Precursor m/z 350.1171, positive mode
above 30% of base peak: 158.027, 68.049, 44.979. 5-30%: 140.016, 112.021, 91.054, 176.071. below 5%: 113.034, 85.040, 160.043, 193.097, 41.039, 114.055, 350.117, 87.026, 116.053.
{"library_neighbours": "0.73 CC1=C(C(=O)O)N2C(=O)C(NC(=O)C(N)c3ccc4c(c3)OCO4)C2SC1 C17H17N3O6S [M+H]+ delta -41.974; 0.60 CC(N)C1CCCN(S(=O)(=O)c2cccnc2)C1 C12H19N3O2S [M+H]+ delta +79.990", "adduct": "[M+H]+", "candidate_formulas": "C16H19N3O4S (+0.6 ppm), C16H25ClFNS2 (-0.8 ppm), C15H21ClFNO5 (+1.7 ppm); 47 CHNOPSFCl formulas within 5 ppm", "formula": "C16H19N3O4S", "fragments": "176.071 C10H10NO2+; 158.027 C6H8NO2S+; 140.016 C6H6NOS+; 113.034 C4H5N2O2+; 112.021 C5H6NS+; 91.054 C7H7+; 68.049 C4H6N+; 44.979 CHS+", "class": "Organic acids and derivatives > Carboxylic acids and derivatives > Amino acids, peptides, and analogues", "smiles": "CC1=C(C(=O)O)N2C(=O)C(NC(=O)C(N)C3=CCC=CC3)C2SC1", "name": "cephradine", "instrument": "Orbitrap ID-X, MSn scans merged into one pseudo-MS2", "collision_energy": "stepped or merged NCE 15/20/40/60"}
